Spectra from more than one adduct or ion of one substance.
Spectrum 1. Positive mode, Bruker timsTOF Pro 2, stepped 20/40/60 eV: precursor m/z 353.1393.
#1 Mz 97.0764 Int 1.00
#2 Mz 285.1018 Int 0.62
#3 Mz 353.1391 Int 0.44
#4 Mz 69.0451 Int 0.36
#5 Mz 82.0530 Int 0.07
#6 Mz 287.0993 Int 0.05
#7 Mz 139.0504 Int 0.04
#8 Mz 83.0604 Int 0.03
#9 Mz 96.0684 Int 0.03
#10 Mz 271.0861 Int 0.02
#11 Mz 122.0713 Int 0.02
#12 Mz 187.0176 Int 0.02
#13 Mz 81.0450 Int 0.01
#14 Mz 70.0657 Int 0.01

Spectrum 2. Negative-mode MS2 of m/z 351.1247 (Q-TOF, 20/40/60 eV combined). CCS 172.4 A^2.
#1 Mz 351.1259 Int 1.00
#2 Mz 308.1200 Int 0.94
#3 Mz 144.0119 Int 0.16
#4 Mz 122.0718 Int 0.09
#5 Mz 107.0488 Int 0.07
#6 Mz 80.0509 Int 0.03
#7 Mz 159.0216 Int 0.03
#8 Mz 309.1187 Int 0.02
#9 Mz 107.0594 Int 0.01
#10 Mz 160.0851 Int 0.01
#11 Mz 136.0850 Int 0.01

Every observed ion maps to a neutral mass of 352.1320 from 353.1393 as [M+H]+, 352.1320 from 351.1247 as [M-H]-.
FORMULA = C14H20N6O3S
FRAGMENTS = from the [M-H]- precursor, 308.1200 C13H18N5O2S-, 144.0119 C5H6NO2S-, 122.0718 C6H8N3-
SMILES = CN1CCN(S(=O)(=O)c2cc(C(N)=O)n(C)c2)CC1c1ncc[nH]1
